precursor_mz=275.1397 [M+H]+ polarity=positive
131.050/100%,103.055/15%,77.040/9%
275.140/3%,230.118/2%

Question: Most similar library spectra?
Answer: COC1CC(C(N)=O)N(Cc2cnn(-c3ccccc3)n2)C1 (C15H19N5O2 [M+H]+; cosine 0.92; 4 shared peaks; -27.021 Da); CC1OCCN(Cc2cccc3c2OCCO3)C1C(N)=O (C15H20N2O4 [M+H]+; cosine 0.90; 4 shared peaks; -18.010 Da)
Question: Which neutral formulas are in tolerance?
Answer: C12H19FN2O4 (-1.7 ppm), C15H18N2O3 (+2.5 ppm), C15H21ClF2 (+8.9 ppm); 19 CHNOPSFCl formulas within 10 ppm
Question: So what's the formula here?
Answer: C15H18N2O3
Question: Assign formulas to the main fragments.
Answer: 131.050 C9H7O+, 103.055 C8H7+, 77.040 C6H5+
Question: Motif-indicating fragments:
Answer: 77.040 = phenyl
Question: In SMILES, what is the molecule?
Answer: CC1OCCN(Cc2coc3ccccc23)C1C(N)=O
Question: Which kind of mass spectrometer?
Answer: Bruker timsTOF Pro 2
Question: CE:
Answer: 20/40/60 eV combined
Question: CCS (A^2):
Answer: 160.8
